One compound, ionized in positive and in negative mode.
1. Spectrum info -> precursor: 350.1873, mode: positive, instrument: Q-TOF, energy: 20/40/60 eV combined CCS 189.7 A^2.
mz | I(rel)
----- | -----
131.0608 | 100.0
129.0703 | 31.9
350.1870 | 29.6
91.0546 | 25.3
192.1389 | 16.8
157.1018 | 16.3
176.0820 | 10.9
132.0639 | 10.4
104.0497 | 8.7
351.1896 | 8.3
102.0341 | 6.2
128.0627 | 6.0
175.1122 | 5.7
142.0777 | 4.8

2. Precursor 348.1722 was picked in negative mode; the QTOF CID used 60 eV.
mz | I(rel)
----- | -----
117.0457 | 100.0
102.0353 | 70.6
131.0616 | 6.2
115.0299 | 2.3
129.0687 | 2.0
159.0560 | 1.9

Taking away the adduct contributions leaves 349.1800 from 350.1873 as [M+H]+, 349.1795 from 348.1722 as [M-H]-.
Q: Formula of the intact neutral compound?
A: C21H23N3O2
Q: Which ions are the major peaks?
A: from the [M+H]+ precursor, 192.1389 C12H18NO+; 157.1018 C12H13+; 131.0608 C8H7N2+; 129.0703 C10H9+; 91.0546 C7H7+
Q: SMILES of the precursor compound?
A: N#Cc1ccc(NCC(=O)NCC2(c3ccccc3)CCOCC2)cc1
